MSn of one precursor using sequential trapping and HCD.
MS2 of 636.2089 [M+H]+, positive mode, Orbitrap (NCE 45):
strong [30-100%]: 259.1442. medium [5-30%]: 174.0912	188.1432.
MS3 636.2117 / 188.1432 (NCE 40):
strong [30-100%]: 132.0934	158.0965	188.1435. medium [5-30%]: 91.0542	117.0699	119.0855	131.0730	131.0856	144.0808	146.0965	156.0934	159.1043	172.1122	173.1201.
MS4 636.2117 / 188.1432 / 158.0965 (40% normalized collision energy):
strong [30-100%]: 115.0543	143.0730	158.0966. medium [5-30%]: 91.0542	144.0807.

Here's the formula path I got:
C29H33F3N5O6S+, minus C16H15F3N4O6S gives C13H18N+, minus C2H6 gives C11H12N+
{"formula": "C29H32F3N5O6S", "smiles": "Cc1cc(N2C(=O)NC(=O)C2(C)C)cc(C)c1CCS(=O)(=O)N1CCC2(CC1)N=C(c1ccc(OC(F)(F)F)cc1)NC2=O"}
